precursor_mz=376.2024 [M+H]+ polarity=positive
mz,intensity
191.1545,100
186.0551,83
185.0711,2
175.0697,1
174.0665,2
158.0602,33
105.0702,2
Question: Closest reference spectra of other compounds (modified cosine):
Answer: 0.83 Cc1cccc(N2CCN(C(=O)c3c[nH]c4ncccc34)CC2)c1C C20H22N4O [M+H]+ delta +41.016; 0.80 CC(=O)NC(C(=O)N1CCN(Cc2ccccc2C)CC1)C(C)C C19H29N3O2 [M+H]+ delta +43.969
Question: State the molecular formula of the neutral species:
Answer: C23H25N3O2
Question: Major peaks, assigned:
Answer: 191.1545 C12H19N2+; 186.0551 C11H8NO2+; 158.0602 C10H8NO+
Question: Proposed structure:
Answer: O=C(Cc1cc2ccccc2[nH]c1=O)N1CCN(CCc2ccccc2)CC1
Question: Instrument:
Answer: Orbitrap ID-X
Question: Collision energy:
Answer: NCE 30
